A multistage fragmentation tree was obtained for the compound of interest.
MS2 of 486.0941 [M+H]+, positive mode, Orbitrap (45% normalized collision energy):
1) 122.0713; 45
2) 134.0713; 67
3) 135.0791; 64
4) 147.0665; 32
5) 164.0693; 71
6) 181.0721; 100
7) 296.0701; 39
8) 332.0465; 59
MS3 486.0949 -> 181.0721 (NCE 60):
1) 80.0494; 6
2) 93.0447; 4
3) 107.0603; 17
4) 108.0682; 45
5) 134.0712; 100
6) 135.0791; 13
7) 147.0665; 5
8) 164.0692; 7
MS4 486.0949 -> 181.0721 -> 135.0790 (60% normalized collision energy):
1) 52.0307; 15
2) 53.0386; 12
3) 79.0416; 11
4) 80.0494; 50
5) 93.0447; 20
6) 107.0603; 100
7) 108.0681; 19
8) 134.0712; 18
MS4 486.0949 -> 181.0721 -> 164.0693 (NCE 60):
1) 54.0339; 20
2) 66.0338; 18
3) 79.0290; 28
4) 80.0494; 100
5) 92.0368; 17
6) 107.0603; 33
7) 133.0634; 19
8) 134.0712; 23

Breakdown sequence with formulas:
C20H18Cl2N9O2+ -(C13H9Cl2N5)-> C7H9N4O2+ -(NO2)-> C7H9N3+
C20H18Cl2N9O2+ -(C13H9Cl2N5)-> C7H9N4O2+ -(HO)-> C7H8N4O+
{"formula": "C20H17Cl2N9O2", "smiles": "Nc1nc(NCCNc2ncc(-n3ccnc3)c(-c3ccc(Cl)cc3Cl)n2)ccc1[N+](=O)[O-]"}
